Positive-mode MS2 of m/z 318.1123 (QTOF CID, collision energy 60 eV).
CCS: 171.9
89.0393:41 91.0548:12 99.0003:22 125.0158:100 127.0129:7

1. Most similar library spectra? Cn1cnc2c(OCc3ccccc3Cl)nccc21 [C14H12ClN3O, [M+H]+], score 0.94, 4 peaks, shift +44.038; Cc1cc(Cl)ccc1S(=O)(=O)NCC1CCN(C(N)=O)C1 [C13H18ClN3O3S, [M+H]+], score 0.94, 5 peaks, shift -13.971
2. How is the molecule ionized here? [M+H]+
3. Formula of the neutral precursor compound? C15H16ClN5O
4. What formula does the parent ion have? C15H17ClN5O+
5. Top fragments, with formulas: 125.0158 C7H6Cl+, 99.0003 C5H4Cl+, 91.0548 C7H7+, 89.0393 C7H5+
6. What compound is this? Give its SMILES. CCn1cnc2c(NCc3cccc(Cl)c3OC)ncnc21
